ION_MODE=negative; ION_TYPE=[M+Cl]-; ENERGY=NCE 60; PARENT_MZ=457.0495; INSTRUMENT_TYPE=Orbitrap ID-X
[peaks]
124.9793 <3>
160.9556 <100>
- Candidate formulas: C20H20Cl2N2O4 (+0.2 ppm), C14H18N2O13 (-1.9 ppm), C10H19F5N2O8S (+4.4 ppm); 140 CHNOPSFCl formulas within 5 ppm
- what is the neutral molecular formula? C20H20Cl2N2O4
- Assign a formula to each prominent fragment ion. 124.9793 C6H2ClO-
- Proposed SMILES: CN1C(=O)C(C)(C)COc2cc(NC(=O)COc3ccc(Cl)cc3Cl)ccc21
